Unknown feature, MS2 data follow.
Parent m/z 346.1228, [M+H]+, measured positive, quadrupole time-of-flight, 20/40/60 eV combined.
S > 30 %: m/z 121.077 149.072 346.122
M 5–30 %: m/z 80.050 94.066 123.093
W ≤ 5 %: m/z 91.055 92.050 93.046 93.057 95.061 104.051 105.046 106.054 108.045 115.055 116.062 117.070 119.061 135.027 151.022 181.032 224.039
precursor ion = C17H20N3O3S+
formula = C17H19N3O3S
rdbe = 10
smiles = Cn1cc(C(=O)NCC2CS(=O)(=O)c3ccccc32)c(C2CC2)n1
name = 3-cyclopropyl-N-[(1,1-dioxo-2,3-dihydro-1lambda6-benzothiophen-3-yl)methyl]-1-methyl-1H-pyrazole-4-carboxamide
